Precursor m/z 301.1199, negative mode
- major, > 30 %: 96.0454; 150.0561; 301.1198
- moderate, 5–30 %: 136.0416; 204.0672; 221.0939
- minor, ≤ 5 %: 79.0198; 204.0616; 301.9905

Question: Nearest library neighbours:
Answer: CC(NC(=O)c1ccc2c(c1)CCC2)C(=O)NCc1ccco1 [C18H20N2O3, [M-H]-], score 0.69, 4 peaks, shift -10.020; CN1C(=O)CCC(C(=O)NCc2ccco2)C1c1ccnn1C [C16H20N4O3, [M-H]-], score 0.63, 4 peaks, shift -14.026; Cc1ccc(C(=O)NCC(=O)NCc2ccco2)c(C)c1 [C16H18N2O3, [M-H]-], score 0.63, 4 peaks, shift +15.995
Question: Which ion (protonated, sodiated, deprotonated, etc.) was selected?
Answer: [M-H]-
Question: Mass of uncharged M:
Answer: 302.1267
Question: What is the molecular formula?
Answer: C16H18N2O4
Question: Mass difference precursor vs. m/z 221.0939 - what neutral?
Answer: C5H4O
Question: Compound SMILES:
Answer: C(CC(=O)NCc1ccco1)NC(=O)c1ccccc1OC
Question: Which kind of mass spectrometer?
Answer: Bruker timsTOF Pro 2
Question: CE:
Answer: 20 eV
Question: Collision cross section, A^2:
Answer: 171.3
